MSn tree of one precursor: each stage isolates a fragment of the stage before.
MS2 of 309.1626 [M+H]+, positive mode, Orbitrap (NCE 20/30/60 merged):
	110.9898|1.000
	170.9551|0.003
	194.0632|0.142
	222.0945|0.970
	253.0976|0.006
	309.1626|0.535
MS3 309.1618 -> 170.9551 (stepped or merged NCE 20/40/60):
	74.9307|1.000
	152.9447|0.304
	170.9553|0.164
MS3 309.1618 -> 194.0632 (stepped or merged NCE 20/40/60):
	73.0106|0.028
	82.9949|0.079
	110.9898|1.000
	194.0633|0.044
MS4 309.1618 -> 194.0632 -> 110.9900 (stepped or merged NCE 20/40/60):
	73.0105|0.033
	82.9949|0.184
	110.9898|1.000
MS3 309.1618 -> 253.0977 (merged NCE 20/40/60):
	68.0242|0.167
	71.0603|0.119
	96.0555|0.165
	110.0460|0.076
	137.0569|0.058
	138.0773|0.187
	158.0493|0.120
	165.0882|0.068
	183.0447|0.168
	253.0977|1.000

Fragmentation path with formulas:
C16H25N2O2S+ -(C6H13NO)-> C10H12NOS+ -(C5H9N)-> C5H3OS+
C16H25N2O2S+ -(CH12S)-> C15H13N2O2+
Elemental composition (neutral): C16H24N2O2S. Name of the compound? 4-{2-[1-(THIOPHENE-3-CARBONYL)PIPERIDIN-2-YL]ETHYL}MORPHOLINE. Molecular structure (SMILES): O=C(c1ccsc1)N1CCCCC1CCN1CCOCC1.
